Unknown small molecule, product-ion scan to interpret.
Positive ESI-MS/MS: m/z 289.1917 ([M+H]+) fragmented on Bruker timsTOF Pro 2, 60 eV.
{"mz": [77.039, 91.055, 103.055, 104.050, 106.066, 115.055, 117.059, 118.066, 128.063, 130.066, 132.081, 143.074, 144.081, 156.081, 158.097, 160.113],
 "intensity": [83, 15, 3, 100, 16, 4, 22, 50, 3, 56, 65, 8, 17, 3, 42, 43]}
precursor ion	C17H25N2O2+
fragments	132.081 C9H10N+; 104.050 C7H6N+; 77.039 C6H5+
formula	C17H24N2O2
rdbe	7
smiles	C1CC1(CN(C)C1CCCN(c2ccccc2)C1)C(=O)O
